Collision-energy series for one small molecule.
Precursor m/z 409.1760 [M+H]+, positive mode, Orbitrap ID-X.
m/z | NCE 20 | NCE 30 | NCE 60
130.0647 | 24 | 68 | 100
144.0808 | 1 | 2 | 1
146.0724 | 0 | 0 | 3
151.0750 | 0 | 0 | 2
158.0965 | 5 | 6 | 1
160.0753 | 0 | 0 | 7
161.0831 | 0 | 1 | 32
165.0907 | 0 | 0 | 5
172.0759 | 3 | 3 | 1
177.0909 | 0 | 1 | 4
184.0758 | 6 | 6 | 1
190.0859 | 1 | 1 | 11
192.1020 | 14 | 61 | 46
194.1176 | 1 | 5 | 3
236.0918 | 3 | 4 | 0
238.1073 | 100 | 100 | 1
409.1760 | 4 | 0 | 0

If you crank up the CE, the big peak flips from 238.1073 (C12H16NO4+) to 130.0647 (C9H8N+).
{"fragments": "238.1073 C12H16NO4+; 192.1020 C11H14NO2+; 190.0859 C11H12NO2+; 161.0831 C10H11NO+; 130.0647 C9H8N+", "formula": "C23H24N2O5", "class": "Organoheterocyclic compounds > Indoles and derivatives > Tryptamines and derivatives", "smiles": "COc1cc2c(cc1OC)CN(C(=O)CCc1c[nH]c3ccccc13)C(C(=O)O)C2"}
